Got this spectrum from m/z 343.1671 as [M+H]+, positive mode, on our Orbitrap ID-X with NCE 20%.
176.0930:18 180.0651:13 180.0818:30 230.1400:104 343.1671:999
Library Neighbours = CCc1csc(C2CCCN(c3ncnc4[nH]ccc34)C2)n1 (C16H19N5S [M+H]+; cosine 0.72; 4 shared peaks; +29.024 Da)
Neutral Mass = 342.1604
Formula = C17H19FN6O
Groups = pyridine, pyrrolidine, pyrimidine, aryl fluoride
Smiles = Cc1nc2ncnn2c(N2CCC(COc3ccc(F)cn3)C2)c1C
